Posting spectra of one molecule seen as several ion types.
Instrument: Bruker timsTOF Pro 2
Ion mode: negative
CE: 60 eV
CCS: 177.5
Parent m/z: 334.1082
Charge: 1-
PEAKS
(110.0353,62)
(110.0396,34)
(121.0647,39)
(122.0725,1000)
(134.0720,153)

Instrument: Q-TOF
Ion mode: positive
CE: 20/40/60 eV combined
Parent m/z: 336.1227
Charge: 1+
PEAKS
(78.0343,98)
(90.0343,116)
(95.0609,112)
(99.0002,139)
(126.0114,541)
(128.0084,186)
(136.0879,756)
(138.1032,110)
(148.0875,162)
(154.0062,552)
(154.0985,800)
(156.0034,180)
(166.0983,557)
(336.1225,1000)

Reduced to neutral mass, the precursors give 335.1155 from 334.1082 as [M-H]-, 335.1154 from 336.1227 as [M+H]+.
{"formula": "C15H18ClN5O2", "fragments": "from the [M+H]+ precursor, 166.0983 C8H12N3O+, 154.0985 C7H12N3O+, 154.0062 C7H5ClNO+, 148.0875 C8H10N3+, 126.0114 C6H5ClN+", "smiles": "Cc1nnc(C2OCCC2CNC(=O)c2cncc(Cl)c2C)[nH]1", "name": "5-chloro-4-methyl-N-{[(2S,3S)-2-(5-methyl-4H-1,2,4-triazol-3-yl)oxolan-3-yl]methyl}pyridine-3-carboxamide"}
